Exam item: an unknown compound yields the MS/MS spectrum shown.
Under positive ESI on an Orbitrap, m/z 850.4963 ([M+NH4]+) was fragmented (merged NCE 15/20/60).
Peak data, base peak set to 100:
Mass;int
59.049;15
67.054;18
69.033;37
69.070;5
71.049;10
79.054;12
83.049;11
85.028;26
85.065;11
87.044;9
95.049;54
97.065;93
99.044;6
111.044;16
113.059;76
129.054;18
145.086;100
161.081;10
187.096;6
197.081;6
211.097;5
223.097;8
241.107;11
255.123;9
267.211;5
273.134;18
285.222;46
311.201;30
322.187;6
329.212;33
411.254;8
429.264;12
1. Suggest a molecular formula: C45H68O14
2. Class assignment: Steroids and steroid derivatives / Steroid esters
3. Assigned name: Marsdenoside B
4. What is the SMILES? C1(OC)CC(OC2CCC3(C)C(CCC45OC46CCC(C(C)=O)C6(C)C(OC(=O)C(C)=CC)C(OC(=O)C(C)=CC)C35)C2)OC(C)C1OC1OC(C)C(O)C(OC)C1O
